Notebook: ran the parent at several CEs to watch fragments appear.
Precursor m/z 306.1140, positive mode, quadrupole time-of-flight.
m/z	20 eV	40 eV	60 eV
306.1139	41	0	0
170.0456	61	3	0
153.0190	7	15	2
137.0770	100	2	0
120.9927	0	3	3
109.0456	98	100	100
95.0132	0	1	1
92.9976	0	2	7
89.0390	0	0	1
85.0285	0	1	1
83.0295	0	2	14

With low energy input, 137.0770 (C9H10F+) is the prominent product ion; with high energy input, 109.0456 (C7H6F+) is.
By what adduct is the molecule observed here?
[M+H]+
Fragmentation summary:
170.0456 C7H8NO4+; 153.0190 C7H5O4+; 137.0770 C9H10F+; 109.0456 C7H6F+
Based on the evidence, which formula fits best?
C16H16FNO4
Proposed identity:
methyl 5-{[1-(4-fluorophenyl)propan-2-yl]carbamoyl}furan-3-carboxylate
Please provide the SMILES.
COC(=O)c1coc(C(=O)NC(C)Cc2ccc(F)cc2)c1
